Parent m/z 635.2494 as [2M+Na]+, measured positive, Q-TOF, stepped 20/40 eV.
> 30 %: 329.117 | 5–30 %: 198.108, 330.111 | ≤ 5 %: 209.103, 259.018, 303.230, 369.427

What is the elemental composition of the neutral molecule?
C15H16F2N4O
Fragment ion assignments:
198.108 C11H14F2N+
Structural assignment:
c1cc(F)c(F)cc1C1CCN(C(=O)Nc2cn[nH]c2)CC1
